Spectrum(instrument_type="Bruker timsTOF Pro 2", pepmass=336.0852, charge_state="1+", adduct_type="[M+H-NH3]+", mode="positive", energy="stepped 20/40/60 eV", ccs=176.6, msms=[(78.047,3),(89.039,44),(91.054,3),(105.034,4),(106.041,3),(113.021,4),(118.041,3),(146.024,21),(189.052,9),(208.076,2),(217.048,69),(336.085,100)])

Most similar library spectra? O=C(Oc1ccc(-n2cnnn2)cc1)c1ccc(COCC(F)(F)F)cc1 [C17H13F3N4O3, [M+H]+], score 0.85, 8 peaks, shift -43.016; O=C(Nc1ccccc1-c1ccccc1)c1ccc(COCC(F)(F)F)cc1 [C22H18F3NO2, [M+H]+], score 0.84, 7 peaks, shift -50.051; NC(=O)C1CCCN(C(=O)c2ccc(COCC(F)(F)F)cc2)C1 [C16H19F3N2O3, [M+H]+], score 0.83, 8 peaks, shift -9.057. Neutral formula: C17H15F3N2O3. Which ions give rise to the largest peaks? 217.048 C10H8F3O2+, 189.052 C9H8F3O+, 146.024 C8H4NO2+, 113.021 C3H4F3O+, 89.039 C7H5+. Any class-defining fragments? 105.034 = benzoyl; 91.054 = benzyl/tropylium. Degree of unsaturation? 10. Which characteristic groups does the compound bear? amide; benzene ring; trifluoromethyl. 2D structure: NC(=O)c1ccccc1NC(=O)c1ccc(COCC(F)(F)F)cc1. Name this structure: 2-{4-[(2,2,2-trifluoroethoxy)methyl]benzamido}benzamide.
